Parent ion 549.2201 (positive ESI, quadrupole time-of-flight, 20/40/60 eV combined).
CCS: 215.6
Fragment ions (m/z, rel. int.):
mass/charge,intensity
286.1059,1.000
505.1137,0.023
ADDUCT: [2M+Na]+
FORMULA: C14H17NO4
